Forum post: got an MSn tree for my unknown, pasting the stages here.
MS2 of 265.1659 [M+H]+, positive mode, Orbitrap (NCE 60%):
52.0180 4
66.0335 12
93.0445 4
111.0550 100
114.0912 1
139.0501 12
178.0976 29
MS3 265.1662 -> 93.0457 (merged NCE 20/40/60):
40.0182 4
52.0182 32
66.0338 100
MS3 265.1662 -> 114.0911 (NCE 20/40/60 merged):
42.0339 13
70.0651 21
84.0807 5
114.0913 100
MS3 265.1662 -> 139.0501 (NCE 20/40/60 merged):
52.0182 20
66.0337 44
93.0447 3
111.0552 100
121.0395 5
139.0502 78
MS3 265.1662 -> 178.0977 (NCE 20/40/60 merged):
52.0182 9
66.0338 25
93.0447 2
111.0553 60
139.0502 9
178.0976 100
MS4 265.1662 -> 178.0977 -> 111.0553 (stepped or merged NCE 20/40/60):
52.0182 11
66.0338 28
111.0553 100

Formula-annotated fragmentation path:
C13H21N4O2+ -(C7H9N3O)-> C6H12NO+
C13H21N4O2+ -(C4H9NO)-> C9H12N3O+ -(C4H5N)-> C5H7N2O+
1. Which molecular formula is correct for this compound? C13H20N4O2
2. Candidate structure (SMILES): Cc1cnc(C(=O)N(C)CCN2CCOCC2)cn1
3. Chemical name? N,5-dimethyl-N-[2-(morpholin-4-yl)ethyl]pyrazine-2-carboxamide
